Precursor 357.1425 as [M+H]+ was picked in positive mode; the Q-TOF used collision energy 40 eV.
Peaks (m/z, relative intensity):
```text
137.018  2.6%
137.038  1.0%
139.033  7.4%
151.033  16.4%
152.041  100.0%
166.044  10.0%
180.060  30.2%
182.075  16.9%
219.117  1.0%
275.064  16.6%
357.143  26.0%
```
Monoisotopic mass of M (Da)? 356.1341
Calculated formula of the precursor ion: C15H25N4O2S2+
Assigned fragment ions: 275.064 C9H15N4O2S2+; 182.075 C8H12N3S+; 180.060 C8H10N3S+; 166.044 C7H8N3S+; 152.041 C7H8N2S+; 151.033 C7H7N2S+; 139.033 C6H7N2S+
Annotation, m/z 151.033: C7H7N2S+
Loss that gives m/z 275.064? C6H10
Suggest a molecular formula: C15H24N4O2S2
rdbe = 6
Which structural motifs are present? sulfonamide; imidazole; thiazole
Which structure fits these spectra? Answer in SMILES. Cc1nc2sccn2c1CN(C)S(=O)(=O)N(C)C1CCCCC1
